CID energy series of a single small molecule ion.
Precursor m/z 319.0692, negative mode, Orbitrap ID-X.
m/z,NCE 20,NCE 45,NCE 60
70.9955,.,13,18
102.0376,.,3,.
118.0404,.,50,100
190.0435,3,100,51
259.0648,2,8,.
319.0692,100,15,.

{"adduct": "[M-H]-", "fragments": "190.0435 C9H8N3S-; 70.9955 C3H3S-", "formula": "C14H16N4OS2", "smiles": "Cc1nc(Nc2ccccn2)sc1C(=O)N1CCSCC1", "name": "N-[4-METHYL-5-(THIOMORPHOLINE-4-CARBONYL)-1,3-THIAZOL-2-YL]PYRIDIN-2-AMINE"}
